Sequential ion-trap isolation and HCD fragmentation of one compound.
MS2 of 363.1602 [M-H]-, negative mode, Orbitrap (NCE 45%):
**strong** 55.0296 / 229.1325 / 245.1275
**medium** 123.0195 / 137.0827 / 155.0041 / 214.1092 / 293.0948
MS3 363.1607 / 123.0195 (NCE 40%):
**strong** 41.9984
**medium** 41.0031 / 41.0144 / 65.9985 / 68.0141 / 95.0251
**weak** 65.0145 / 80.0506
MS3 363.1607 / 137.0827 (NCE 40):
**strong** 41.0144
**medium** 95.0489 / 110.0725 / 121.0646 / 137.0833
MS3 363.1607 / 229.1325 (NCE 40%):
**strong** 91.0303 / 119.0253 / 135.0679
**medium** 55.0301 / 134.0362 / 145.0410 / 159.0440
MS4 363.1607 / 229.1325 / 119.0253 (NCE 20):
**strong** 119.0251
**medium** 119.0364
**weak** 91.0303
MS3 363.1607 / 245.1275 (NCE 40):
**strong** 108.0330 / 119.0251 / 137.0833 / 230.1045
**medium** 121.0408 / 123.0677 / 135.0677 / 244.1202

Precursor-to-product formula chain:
C16H23N6O2S-, minus C10H14N2O2S gives C6H9N4-
C16H23N6O2S-, minus C4H8NO2S gives C12H15N5-
What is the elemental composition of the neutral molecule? C16H24N6O2S. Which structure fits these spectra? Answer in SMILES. CC(C)c1nnc(CNc2ccc(S(=O)(=O)N3CCCC3)cn2)n1C.
